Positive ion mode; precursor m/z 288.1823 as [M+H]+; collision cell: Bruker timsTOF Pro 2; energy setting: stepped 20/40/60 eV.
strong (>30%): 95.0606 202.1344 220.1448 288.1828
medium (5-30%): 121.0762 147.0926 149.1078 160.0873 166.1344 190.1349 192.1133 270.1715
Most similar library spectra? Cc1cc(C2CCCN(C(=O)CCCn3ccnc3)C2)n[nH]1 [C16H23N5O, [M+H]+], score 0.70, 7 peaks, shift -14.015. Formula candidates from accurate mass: C15H21N5O (+1.4 ppm), C12H22FN5O2 (-2.5 ppm), C14H26ClN3O (-4.9 ppm); 9 CHNOPSFCl formulas within 10 ppm. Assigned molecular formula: C15H21N5O. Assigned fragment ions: 220.1448 C12H18N3O+, 202.1344 C12H16N3+, 160.0873 C9H10N3+, 149.1078 C9H13N2+, 95.0606 C5H7N2+. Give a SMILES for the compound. Cc1cc(C2CCCN(C(=O)CCn3ccnc3)C2)n[nH]1.
